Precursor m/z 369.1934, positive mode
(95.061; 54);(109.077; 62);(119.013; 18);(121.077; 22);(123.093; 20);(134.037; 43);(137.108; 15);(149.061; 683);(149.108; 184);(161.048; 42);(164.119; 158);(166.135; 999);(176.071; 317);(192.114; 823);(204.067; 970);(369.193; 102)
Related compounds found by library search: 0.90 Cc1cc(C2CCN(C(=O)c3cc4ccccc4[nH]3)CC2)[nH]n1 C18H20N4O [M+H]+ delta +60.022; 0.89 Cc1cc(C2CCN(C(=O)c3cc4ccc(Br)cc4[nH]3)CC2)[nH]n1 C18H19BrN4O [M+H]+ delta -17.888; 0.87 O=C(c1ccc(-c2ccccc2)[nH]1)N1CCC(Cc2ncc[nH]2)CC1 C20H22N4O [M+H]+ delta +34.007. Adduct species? [M+H]+. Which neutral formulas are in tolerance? C20H24N4O3 (+3.5 ppm), C20H24F4N2 (-3.9 ppm), C10H22F2N10O3 (+4.6 ppm), C16H28F3N2O2P (+5.6 ppm); 56 CHNOPSFCl formulas within 10 ppm. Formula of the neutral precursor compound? C20H24N4O3. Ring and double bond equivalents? 11. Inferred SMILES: COc1cc2cc(C(=O)N3CCC(c4cc(C)n[nH]4)CC3)[nH]c2cc1OC. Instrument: Bruker timsTOF Pro 2. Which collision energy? stepped 20/40/60 eV. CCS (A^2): 195.5.
